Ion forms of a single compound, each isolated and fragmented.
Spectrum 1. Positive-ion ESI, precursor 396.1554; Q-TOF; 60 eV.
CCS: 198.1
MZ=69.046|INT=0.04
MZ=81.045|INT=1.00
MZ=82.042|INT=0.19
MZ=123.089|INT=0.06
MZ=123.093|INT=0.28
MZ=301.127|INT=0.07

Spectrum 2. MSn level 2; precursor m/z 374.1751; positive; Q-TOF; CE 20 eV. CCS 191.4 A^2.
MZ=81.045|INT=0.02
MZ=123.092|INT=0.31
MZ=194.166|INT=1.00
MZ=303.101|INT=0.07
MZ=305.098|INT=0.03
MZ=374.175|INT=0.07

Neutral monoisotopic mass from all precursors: 373.1662 from 396.1554 as [M+Na]+, 373.1678 from 374.1751 as [M+H]+.
Give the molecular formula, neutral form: C19H24ClN5O. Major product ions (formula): from the [M+Na]+ precursor, 123.093 C7H11N2+, 81.045 C4H5N2+, 69.046 C3H5N2+. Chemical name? {[5-(2-chlorophenyl)-1,3,4-oxadiazol-2-yl]methyl}({[1-(propan-2-yl)-1H-pyrazol-3-yl]methyl})propylamine. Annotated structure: CCCN(Cc1ccn(C(C)C)n1)Cc1nnc(-c2ccccc2Cl)o1.
